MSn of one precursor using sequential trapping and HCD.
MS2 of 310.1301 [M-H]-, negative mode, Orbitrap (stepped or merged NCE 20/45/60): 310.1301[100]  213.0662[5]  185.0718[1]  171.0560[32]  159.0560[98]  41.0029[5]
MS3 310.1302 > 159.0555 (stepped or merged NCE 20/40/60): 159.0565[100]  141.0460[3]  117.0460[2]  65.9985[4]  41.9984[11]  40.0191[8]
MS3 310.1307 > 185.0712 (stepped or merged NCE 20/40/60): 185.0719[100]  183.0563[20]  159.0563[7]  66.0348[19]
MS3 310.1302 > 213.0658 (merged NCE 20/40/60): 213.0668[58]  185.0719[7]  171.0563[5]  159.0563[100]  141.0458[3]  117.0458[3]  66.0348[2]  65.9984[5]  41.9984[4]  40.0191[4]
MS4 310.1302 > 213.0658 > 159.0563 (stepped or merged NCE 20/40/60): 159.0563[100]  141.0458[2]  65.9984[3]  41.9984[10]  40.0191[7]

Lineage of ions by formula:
C16H16N5O2- -(C7H9N3O)-> C9H7N2O-
C16H16N5O2- -(C5H7N3O)-> C11H9N2O-
Q: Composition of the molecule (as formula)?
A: C16H17N5O2
Q: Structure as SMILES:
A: Cn1cc(NC(=O)CCCc2nc(=O)c3ccccc3[nH]2)cn1
